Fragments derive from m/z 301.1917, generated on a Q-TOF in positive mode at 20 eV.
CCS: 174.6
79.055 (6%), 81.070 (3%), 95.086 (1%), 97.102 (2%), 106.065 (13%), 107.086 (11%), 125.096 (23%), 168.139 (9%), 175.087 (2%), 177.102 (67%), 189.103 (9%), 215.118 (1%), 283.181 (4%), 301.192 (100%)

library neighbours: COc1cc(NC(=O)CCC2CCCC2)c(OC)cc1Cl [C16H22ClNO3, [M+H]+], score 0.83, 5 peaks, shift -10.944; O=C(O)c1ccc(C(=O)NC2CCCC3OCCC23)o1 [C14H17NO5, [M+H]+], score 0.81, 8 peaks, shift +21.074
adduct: [M+H]+
candidate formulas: C15H25FN2O3 (-1.7 ppm), C18H24N2O2 (+2.2 ppm), C12H26F2N2O4 (-5.5 ppm), C11H21FN8O (+7.3 ppm); 17 CHNOPSFCl formulas within 10 ppm
formula: C18H24N2O2
fragments: 177.102 C10H13N2O+; 168.139 C10H18NO+; 125.096 C8H13O+; 107.086 C8H11+; 106.065 C7H8N+
groups: lactam, secondary amine, benzene ring
smiles: O=C1C(NC2CCCC3OCCC23)CCN1c1ccccc1
